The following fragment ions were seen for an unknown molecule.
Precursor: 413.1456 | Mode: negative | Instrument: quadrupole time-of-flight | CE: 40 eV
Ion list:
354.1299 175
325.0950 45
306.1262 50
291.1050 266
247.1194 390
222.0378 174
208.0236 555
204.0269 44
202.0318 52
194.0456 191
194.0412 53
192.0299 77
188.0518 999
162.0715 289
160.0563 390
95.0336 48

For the [M-H]- case the neutral comes to 413.1456 + 1.0073 = 414.1529 Da.
Only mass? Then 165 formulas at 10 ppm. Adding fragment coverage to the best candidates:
C21H23FN4O2S +0.7 ppm, 100%
C13H19FN10O5 +1.2 ppm, 99%
C20H30O5S2 -1.4 ppm, 99%
C21H23FN4O2S (+0.7 ppm, RDBE 12) gives the best fit to the product ions.
Identify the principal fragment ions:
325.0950 C17H14FN4S-, loss of C4H8O2
208.0236 C10H7FNOS-, loss of C11H15N3O
194.0456 C10H9FNS-, loss of C11H13N3O2
192.0299 C10H7FNS-, loss of C11H15N3O2
Hence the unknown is CCN(CC)c1ccc(NC(=O)Cn2c(-c3ccc(F)cc3)c(C)sc2=O)cn1, corresponding to C21H23FN4O2S.
